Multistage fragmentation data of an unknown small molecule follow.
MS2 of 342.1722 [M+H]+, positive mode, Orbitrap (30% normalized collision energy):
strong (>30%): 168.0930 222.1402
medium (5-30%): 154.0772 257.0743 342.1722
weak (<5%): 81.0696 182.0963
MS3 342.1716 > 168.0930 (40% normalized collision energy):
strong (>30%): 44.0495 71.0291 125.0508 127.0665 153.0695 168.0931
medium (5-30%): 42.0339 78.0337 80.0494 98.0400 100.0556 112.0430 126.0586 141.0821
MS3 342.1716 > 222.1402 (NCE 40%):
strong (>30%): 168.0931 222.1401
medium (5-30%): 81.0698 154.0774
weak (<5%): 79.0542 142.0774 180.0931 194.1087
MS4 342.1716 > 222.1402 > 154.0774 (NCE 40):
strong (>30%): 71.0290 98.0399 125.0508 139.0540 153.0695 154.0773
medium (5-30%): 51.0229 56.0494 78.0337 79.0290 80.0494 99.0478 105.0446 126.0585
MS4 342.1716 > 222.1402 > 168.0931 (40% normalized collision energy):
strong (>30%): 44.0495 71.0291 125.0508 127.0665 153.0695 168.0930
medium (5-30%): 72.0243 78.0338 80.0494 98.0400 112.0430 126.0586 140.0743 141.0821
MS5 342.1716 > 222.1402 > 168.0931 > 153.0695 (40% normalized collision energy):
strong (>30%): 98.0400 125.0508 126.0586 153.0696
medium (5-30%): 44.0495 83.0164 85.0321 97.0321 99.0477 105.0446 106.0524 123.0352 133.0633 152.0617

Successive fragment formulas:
C18H21FN5O+ -(C10H10N2O)-> C8H11FN3+
C18H21FN5O+ -(C6H4N2O)-> C12H17FN3+ -(C5H8)-> C7H9FN3+
C18H21FN5O+ -(C6H4N2O)-> C12H17FN3+ -(C4H6)-> C8H11FN3+ -(CH3)-> C7H8FN3+
Formula	C18H20FN5O
Smiles	CCc1ncnc(N2CCCC(COc3cc(C#N)ccn3)C2)c1F
